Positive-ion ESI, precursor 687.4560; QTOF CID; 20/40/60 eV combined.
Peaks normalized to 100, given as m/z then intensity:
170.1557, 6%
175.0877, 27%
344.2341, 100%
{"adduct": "[2M+H]+", "formula": "C20H29N3O2", "fragments": "344.2341 C20H30N3O2+, 175.0877 C10H11N2O+, 170.1557 C10H20NO+", "smiles": "O=C(Nc1cnc2c(c1)CCCC2)N1CCC(O)C(C2CCCC2)C1"}
